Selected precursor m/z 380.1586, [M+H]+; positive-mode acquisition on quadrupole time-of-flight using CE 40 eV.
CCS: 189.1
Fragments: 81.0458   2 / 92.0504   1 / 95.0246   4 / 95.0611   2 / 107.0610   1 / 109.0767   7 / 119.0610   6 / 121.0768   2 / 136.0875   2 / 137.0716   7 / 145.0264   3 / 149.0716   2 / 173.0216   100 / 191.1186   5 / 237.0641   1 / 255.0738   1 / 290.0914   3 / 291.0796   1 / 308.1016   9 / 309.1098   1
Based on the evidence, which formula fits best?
C19H20F3N3O2
Annotated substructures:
amide, benzene ring, pyrazole, aryl fluoride
Deduced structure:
C1(NC(=O)c2ccc(C(F)F)cc2F)CCOC1c1ccnn1CC1CC1
